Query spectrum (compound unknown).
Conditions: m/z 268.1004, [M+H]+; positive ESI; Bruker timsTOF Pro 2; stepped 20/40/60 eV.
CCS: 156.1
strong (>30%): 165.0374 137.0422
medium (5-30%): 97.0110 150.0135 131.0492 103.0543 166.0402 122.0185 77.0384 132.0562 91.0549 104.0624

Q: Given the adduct [M+H]+, what is the neutral mass? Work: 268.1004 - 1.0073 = 267.0931 Da.
Entry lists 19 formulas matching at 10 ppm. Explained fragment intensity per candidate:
C11H11F2N5O -0.2 ppm, 62%
C13H17NO3S +0.8 ppm, 95%
C8H12F3N5O2 -4.4 ppm, 69%
C7H18N5O2PS +4.6 ppm, 97%
C10H15F2NO5 +4.8 ppm, 61%
Coverage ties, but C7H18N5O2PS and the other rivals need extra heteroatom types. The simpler C13H17NO3S is right (+0.8 ppm; RDBE 6).
My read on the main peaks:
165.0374 C9H9OS+, loss of C4H9NO2
150.0135 C8H6OS+, loss of C5H12NO2
137.0422 C8H9S+, loss of C5H9NO3
122.0185 C7H6S+, loss of C6H12NO3
97.0110 C5H5S+, loss of C8H13NO3
Correct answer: CCN(CC(=O)O)C(=O)C1CC1c1sccc1C with formula C13H17NO3S
